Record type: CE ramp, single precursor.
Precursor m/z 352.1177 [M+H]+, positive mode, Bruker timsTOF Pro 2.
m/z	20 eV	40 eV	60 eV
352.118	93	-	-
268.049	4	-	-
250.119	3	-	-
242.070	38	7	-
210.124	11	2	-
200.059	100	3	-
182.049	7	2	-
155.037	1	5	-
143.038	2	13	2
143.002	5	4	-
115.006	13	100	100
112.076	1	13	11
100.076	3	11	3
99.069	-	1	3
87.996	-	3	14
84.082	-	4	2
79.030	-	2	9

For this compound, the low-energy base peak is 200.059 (C8H11ClN3O+) and the high-energy base peak is 115.006 (C4H4ClN2+).
Formula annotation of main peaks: 242.070 C10H13ClN3O2+; 210.124 C10H16N3O2+; 200.059 C8H11ClN3O+; 115.006 C4H4ClN2+; 112.076 C6H10NO+; 100.076 C5H10NO+. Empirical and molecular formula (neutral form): C15H18ClN5O3. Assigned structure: CC1CN(C(=O)Cn2cc(Cl)cn2)CC(c2nc(C3CC3)no2)O1.
